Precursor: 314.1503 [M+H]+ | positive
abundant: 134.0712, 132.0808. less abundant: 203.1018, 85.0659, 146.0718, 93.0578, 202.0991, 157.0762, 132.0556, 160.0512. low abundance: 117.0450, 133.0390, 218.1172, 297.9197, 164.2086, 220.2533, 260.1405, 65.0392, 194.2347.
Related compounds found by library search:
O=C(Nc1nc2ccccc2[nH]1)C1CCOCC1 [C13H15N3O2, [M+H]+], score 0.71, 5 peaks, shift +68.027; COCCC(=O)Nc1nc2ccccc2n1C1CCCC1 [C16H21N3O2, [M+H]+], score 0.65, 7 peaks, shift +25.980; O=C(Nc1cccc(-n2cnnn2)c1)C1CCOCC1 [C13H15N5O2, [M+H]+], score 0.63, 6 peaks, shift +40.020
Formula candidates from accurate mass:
C9H21ClFN7O2 (+0.3 ppm), C17H19N3O3 (+1.2 ppm), C10H25ClN5O2P (-1.3 ppm), C13H23F3NO2P (+3.7 ppm), C9H24ClN7OS (-6.8 ppm); 35 CHNOPSFCl formulas within 10 ppm
Best-fit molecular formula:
C17H19N3O3
Any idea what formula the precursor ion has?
C17H20N3O3+
Peak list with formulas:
146.0718 C8H8N3+, 134.0712 C7H8N3+, 132.0808 C9H10N+, 93.0578 C6H7N+, 85.0659 C5H9O+
functional_groups:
amide; benzene ring
Molecular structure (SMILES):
n1c(-c2cccc(NC(=O)C3CC3)c2)noc1C1CCOCC1
Instrument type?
Bruker timsTOF Pro 2
Collision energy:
40 eV
Collision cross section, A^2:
188.9
